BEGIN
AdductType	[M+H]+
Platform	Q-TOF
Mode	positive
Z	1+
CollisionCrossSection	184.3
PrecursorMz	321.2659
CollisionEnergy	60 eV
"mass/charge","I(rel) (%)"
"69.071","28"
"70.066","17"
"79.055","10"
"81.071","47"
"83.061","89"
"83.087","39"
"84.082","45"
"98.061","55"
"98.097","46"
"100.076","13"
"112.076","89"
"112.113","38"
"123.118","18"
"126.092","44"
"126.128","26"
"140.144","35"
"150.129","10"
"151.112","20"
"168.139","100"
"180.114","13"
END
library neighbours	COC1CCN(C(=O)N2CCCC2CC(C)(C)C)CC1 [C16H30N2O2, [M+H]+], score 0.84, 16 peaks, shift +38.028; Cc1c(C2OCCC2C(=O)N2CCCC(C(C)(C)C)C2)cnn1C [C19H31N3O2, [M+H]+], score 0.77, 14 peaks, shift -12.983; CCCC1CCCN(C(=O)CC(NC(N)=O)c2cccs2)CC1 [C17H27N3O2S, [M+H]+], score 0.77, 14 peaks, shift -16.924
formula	C18H32N4O
rdbe	5
smiles	N(CC(C)Cn1ccnc1C)C(=O)N1CCCCC1CC(C)C
